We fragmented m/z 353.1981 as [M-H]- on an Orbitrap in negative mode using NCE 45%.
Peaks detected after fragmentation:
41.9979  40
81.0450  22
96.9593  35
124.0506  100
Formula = C20H26N4O2
Diagnostic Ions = 41.9979 = cyanate
Smiles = Cc1cc(C(=O)N2CCC(O)(c3ccccc3)C(N3CCCC3)C2)n[nH]1
Name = 1-(3-METHYL-1H-PYRAZOLE-5-CARBONYL)-4-PHENYL-3-(PYRROLIDIN-1-YL)PIPERIDIN-4-OL
